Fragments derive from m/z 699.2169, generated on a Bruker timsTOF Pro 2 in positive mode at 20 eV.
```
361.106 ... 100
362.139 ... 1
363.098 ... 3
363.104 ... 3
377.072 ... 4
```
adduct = [2M+Na]+
neutral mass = 338.1146
formula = C15H19ClN4O3
rdbe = 8
